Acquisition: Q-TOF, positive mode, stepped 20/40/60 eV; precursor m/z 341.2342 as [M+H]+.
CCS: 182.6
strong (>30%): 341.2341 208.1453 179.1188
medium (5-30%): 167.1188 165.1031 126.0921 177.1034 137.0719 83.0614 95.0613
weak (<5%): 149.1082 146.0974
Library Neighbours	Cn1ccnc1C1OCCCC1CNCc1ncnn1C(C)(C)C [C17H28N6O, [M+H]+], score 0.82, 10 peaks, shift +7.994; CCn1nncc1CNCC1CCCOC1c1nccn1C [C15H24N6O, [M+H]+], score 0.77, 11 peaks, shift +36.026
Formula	C20H28N4O
Rdbe	9
Smiles	C1COC(c2nccn2C)C(CNCC2(c3ccccn3)CCC2)C1
